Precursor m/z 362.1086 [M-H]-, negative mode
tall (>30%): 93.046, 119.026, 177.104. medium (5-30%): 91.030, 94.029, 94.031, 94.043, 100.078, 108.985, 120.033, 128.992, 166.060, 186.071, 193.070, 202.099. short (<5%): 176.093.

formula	C18H19ClFN3O2
rdbe	10
groups	amide; benzene ring; pyridine; aryl fluoride; aryl chloride
name	N-[(4-chloro-2-fluorophenyl)methyl]-6-(2,2-dimethylpropanamido)pyridine-3-carboxamide
smiles	CC(C)(C)C(=O)Nc1ccc(C(=O)NCc2ccc(Cl)cc2F)cn1
instrument	Bruker timsTOF Pro 2
collision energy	60 eV
ccs	198.9
